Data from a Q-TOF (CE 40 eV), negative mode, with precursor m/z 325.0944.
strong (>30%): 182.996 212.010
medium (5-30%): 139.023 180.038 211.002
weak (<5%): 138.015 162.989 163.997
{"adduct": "[M-H]-", "formula": "C14H16F2N4OS", "smiles": "CN(C)C(=O)CCCSc1n[nH]c(-c2cc(F)cc(F)c2)n1"}
